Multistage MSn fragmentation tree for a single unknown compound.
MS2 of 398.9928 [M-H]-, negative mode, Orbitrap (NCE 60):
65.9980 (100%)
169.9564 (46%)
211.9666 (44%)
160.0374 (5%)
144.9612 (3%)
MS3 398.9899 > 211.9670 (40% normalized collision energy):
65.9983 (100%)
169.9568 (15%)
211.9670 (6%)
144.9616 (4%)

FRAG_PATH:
C17H8Cl2F3N2O2- -(C8H4F3NO)-> C9H4Cl2NO-
formula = C17H9Cl2F3N2O2
name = TPC2-A1-N
smiles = N#CC(C(=O)Nc1ccc(C(F)(F)F)cc1)=C(O)c1cc(Cl)cc(Cl)c1
